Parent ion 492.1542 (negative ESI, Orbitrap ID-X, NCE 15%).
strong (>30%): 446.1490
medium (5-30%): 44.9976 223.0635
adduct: [M+HCOO]-
neutral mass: 447.1561
candidate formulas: C22H26ClN3O5 (-0.2 ppm), C13H30N5O8PS (+1.6 ppm), C12H27Cl2F4N7O2 (+4.6 ppm); 103 CHNOPSFCl formulas within 5 ppm
formula: C22H26ClN3O5
fragments: 446.1490 C22H25ClN3O5-; 223.0635 C11H12ClN2O-
smiles: COc1cc(NC(=O)Cn2c3ccc(Cl)cc3c(=O)n2C(C)(C)C)cc(OC)c1OC
